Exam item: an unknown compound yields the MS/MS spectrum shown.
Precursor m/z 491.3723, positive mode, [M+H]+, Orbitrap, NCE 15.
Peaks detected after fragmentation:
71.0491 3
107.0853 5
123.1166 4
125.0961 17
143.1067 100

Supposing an [M+H]+ ion, M works out to 491.3723 - 1.0073 = 490.3650 Da.
20 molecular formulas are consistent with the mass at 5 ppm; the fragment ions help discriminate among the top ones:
C24H51N4O4P +0.5 ppm, 100%
C30H50O5 -1.6 ppm, 100%
C28H49F3O3 +3.4 ppm, 100%
C26H46N6O3 +3.8 ppm, 100%
Rather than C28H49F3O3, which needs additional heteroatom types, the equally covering C30H50O5 is selected (-1.6 ppm, RDBE 6).
Explained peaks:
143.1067 C8H15O2+, loss of C22H36O3
125.0961 C8H13O+, loss of C22H38O4
123.1166 C9H15+, loss of C21H36O5
107.0853 C8H11+, loss of C22H40O5
Fragment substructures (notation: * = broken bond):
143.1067 *C1(C)CCC(C(C)(C)O)O1
125.0961 *C1(C)CCC(C(*)(C)C)O1
Biosynthetic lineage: Terpenoids; Triterpenoids; Cycloartane triterpenoids
Organism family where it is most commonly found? Fabaceae
Our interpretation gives Cycloastragenol (C30H50O5): CC(C)(O)C1CCC(C)(C2C(O)CC3(C)C4CC(O)C5C(C)(C)C(O)CCC56CC46CCC23C)O1
